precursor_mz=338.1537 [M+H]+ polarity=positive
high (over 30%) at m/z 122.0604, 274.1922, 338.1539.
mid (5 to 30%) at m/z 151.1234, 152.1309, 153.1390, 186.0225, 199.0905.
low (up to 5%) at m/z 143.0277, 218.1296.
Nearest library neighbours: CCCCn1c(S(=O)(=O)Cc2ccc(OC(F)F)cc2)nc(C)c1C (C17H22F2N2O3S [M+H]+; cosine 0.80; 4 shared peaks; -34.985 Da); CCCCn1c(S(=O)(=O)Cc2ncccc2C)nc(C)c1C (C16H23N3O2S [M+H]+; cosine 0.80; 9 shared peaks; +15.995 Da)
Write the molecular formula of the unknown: C16H23N3O3S
Which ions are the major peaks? 199.0905 C9H15N2OS+, 186.0225 C7H8NO3S+, 153.1390 C9H17N2+, 151.1234 C9H15N2+, 122.0604 C7H8NO+
Which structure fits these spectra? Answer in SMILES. CCCCn1c(S(=O)(=O)Cc2cccc(OC)n2)nc(C)c1C
Instrument: Bruker timsTOF Pro 2
CE: 20 eV
CCS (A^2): 175.8
